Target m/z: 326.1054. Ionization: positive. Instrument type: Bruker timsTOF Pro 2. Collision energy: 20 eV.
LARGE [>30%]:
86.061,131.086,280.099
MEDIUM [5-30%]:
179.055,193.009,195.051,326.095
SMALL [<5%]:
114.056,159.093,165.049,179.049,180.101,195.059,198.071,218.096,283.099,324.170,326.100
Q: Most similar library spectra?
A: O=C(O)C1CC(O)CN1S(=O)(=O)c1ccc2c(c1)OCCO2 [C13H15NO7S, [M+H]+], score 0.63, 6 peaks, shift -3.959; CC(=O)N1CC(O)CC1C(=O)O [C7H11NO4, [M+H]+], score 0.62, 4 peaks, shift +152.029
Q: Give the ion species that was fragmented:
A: [M+H]+
Q: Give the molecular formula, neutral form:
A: C15H19NO5S
Q: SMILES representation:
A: O=C(O)C1(NS(=O)(=O)c2ccc3c(c2)CCCC3)CCOC1
